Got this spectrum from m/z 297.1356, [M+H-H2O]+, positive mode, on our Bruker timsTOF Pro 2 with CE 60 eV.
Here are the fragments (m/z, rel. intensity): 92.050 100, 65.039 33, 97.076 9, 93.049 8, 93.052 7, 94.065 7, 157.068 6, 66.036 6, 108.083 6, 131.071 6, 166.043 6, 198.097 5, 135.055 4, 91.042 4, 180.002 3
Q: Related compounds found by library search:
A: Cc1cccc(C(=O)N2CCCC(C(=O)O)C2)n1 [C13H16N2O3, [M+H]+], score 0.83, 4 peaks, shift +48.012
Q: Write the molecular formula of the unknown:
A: C16H18N4O3
Q: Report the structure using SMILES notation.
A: COc1ncccc1C(=O)N(C)CC(=O)Nc1cccc(C)n1
